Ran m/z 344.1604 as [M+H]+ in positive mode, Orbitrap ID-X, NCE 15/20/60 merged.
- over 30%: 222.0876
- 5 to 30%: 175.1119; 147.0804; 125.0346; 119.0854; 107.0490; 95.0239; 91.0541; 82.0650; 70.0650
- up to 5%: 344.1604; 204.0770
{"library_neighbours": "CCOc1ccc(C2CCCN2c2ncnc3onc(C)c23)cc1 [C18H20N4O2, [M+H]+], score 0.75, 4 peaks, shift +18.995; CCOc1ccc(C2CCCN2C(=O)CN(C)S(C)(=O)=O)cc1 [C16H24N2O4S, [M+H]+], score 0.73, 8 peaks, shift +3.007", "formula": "C18H21N3O4", "fragments": "222.0876 C10H12N3O3+; 175.1119 C12H15O+; 147.0804 C10H11O+; 107.0490 C7H7O+; 82.0650 C5H8N+", "diagnostic_ions": "91.0541 = benzyl/tropylium, 70.0650 = pyrrolinium (proline/pyrrolidine immonium)", "rdbe": "10", "smiles": "CCOc1ccc(C2CCCN2C(=O)Cn2ccc(C(=O)O)n2)cc1"}
